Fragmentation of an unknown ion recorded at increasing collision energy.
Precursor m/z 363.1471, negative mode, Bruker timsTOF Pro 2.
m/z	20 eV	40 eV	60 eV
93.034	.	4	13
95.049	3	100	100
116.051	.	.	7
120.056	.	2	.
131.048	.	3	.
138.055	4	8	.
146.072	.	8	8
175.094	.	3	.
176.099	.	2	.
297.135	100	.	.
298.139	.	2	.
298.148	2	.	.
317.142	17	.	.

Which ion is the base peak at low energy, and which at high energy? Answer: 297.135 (C16H17N4O2-) and 95.049 (C6H7O-), respectively.
1. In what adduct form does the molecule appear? [M+HCOO]-
2. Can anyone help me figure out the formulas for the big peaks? 317.142 C16H18FN4O2-; 297.135 C16H17N4O2-; 95.049 C6H7O-; 93.034 C6H5O-
3. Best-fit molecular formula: C16H19FN4O2
4. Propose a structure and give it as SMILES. O=C(CCc1ccco1)NCC1CC(F)CN1c1cccnn1
